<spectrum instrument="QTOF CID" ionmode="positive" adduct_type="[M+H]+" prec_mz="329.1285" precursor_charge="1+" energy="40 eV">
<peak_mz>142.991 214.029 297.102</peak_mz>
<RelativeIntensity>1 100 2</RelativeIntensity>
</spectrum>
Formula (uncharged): C13H20N4O4S. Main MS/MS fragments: 214.029 C7H8N3O3S+. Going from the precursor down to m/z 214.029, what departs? C6H13NO. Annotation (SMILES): C1(OC)CCCN(C(=O)c2cc3n(n2)CCN(C)S3(=O)=O)C1.
